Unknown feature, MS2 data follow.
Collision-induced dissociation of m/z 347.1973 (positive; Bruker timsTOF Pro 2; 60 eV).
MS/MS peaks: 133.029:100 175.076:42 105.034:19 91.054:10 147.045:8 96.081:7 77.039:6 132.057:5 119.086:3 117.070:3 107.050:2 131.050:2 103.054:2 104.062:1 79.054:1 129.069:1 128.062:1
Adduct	[M+H]+
Precursor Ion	C19H27N2O4+
Fragments	175.076 C11H11O2+, 147.045 C9H7O2+, 133.029 C8H5O2+, 132.057 C9H8O+, 105.034 C7H5O+, 96.081 C6H10N+, 91.054 C7H7+, 77.039 C6H5+
Formula	C19H26N2O4
Smiles	CNC(=O)CC1(O)CCCN(C(=O)c2cccc3c2OCC3(C)C)C1
